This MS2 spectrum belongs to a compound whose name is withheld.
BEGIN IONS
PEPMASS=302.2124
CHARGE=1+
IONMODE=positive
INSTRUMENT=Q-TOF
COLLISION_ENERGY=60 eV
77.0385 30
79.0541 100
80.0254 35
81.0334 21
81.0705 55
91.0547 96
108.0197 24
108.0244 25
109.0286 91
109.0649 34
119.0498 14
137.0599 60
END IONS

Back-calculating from [M+H-H2O]+, 302.2124 + 17.0033 yields a neutral mass of 319.2157 Da.
10 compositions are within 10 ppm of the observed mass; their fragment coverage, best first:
C19H29NO3 +3.0 ppm, 96%
C13H30N5O2P +6.2 ppm, 89%
C12H26FN7O2 +7.8 ppm, 74%
Highest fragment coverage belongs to C19H29NO3, which deviates by +3.0 ppm and has RDBE 6.
Major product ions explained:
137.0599 C8H9O2+, loss of C11H19N
109.0649 C7H9O+, loss of C12H19NO
109.0286 C6H5O2+, loss of C13H23N
91.0547 C7H7+, loss of C12H21NO2
81.0705 C6H9+, loss of C13H19NO2
80.0254 C5H4O+, loss of C14H24NO
79.0541 C6H7+, loss of C13H21NO2
Bond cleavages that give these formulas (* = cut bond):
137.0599 *C(=O)c1ccoc1CCC
109.0649 *c1ccoc1CCC
109.0286 *Cc1occc1C(*)=O
80.0254 *Cc1occc1*
Spectrum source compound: CCCc1occc1C(=O)N1CCCC1C1CCCCC1(C)O, C19H29NO3.
Note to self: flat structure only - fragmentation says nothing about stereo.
